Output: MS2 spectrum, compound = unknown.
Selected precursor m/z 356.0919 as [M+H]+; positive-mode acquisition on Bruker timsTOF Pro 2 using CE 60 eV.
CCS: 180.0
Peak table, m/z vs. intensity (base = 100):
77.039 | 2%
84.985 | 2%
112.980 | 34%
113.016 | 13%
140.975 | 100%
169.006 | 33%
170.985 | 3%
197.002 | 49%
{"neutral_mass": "355.0823", "precursor_ion": "C16H19ClNO6+", "fragments": "197.002 C9H6ClO3+, 170.985 C7H4ClO3+, 169.006 C8H6ClO2+, 140.975 C6H2ClO2+, 113.016 C6H6Cl+, 112.980 C5H2ClO+", "formula": "C16H18ClNO6", "rdbe": "8", "groups": "carboxylic acid; amide; benzene ring; aryl chloride", "smiles": "C(=O)(O)CN(C(=O)c1cc(Cl)c2c(c1)OCCO2)C1CCOCC1", "name": "2-[1-(8-chloro-2,3-dihydro-1,4-benzodioxin-6-yl)-N-(oxan-4-yl)formamido]acetic acid"}
